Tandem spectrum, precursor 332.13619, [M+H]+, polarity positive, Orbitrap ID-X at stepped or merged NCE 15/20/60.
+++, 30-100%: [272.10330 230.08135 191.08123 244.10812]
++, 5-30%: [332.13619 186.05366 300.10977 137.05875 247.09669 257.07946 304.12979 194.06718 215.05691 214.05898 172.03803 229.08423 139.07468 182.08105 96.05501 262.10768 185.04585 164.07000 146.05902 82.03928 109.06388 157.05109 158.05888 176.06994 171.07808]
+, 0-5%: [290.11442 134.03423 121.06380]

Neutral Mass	331.1281
Precursor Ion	C15H18N5O4+
Fragments	300.10977 C14H14N5O3+; 230.08135 C13H12NO3+; 186.05366 C9H6N4O+
Neutral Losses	CH4O (methanol) to 300.10977
Formula	C15H17N5O4
Rdbe	10
Groups	ester; methoxy; aniline nitrogen; benzene ring
Smiles	COc1cc(OC)ccc1C1C(C(=O)OC)=C(C)Nc2nnnn21
